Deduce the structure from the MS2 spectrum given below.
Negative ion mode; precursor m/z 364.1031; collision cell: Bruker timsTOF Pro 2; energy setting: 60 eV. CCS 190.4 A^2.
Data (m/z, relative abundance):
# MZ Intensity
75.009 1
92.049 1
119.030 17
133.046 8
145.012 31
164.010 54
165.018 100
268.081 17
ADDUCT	[M-H]-
FORMULA	C18H20FNO4S
GROUPS	carboxylic acid, amide, methoxy, benzene ring, piperidine, thiophene, aryl fluoride
SMILES	COCC1(C(=O)O)CCN(C(=O)c2sc3cc(F)ccc3c2C)CC1
